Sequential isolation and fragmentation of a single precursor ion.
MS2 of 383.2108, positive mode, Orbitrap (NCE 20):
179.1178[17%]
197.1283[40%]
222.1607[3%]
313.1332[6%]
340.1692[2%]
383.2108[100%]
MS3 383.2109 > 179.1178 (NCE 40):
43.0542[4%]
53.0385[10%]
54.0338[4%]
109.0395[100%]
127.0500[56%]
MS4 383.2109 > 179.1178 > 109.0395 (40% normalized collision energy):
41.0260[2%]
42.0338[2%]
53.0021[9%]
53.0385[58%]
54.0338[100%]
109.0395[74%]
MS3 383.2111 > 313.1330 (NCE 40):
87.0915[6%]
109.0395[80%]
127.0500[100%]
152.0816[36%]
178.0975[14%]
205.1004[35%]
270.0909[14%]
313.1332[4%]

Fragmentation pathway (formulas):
C18H31N4O3S+ -(C8H16N2O2S)-> C10H15N2O+ -(C5H10)-> C5H5N2O+
C18H31N4O3S+ -(C5H10)-> C13H21N4O3S+
- How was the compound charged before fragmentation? [M+H]+
- Top-ranked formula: C18H30N4O3S
- Identify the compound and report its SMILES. CCC(CC)n1nc(C(=O)N2CCN(C3CCS(=O)(=O)C3)CC2)cc1C
